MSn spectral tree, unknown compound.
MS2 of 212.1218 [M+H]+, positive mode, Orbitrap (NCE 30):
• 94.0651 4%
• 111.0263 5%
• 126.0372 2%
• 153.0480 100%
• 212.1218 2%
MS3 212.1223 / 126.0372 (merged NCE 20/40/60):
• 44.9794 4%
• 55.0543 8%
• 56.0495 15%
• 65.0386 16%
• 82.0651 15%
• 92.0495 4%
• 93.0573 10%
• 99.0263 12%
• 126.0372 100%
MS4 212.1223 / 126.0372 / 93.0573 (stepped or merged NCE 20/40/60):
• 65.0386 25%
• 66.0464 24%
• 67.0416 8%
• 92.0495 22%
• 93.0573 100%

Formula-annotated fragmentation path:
C10H18N3S+, minus C4H10N2 gives C6H8NS+, minus HS gives C6H7N+
formula	C10H17N3S
smiles	c12nc(N)sc1CC(NCCC)CC2
